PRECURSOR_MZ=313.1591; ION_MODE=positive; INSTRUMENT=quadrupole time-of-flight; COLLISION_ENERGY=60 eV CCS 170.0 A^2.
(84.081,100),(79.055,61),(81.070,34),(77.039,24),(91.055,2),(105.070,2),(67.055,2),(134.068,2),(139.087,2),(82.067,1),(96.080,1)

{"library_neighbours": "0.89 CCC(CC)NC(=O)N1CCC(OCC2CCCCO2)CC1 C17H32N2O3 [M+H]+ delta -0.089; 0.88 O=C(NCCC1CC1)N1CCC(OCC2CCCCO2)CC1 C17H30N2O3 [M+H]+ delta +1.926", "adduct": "[M+H]+", "neutral_mass": "312.1508", "formula": "C15H24N2O3S", "fragments": "84.081 C5H10N+, 81.070 C6H9+, 79.055 C6H7+, 77.039 C6H5+", "rdbe": "5", "groups": "amide; sulfonamide; piperidine", "smiles": "O=C(C1CC1C1CC1)N1CCCC(N2CCCS2(=O)=O)C1"}
